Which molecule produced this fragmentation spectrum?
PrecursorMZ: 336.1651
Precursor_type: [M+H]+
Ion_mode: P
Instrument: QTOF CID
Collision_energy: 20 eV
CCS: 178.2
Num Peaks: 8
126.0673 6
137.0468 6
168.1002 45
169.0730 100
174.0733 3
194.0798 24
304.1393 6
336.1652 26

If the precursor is [M+H]+, then M = 336.1651 - 1.0073 = 335.1578 Da.
The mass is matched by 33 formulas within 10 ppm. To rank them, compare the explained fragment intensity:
C10H22ClN9O2 -2.0 ppm, 100%
C13H20F3N5O2 +2.7 ppm, 100%
C13H23F2N5OS -3.9 ppm, 100%
C15H21N5O4 -4.6 ppm, 100%
C18H25NO3S +6.9 ppm, 98%
Coverage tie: C13H20F3N5O2 and C15H21N5O4. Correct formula C13H20F3N5O2, mass error +2.7 ppm, RDBE 5.
Explaining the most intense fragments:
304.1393 C12H17F3N5O+, loss of methanol (CH4O)
194.0798 C8H11F3NO+, loss of C5H10N4O
169.0730 C6H9N4O2+, loss of C7H12F3N
168.1002 C7H13F3N+, loss of C6H8N4O2
Best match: COCc1nnc(CNC(=O)N2CCCC(C(F)(F)F)C2C)[nH]1 [C13H20F3N5O2]
